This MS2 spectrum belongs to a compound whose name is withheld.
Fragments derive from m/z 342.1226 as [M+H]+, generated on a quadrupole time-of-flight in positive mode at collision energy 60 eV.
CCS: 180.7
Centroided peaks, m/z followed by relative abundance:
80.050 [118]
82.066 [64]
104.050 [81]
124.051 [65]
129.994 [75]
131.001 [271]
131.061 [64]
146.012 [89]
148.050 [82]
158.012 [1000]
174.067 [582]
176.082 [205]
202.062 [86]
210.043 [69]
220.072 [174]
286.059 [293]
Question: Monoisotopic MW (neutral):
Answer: 341.1142
Question: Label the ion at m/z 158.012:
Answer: C5H5ClN3O+
Question: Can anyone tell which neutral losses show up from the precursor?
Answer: C4H8 (butene) to 286.059
Question: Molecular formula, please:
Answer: C15H20ClN3O4
Question: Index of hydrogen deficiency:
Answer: 7
Question: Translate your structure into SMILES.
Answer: CC(C)(C)OC(=O)C12COCC1CN(c1cn[nH]c(=O)c1Cl)C2
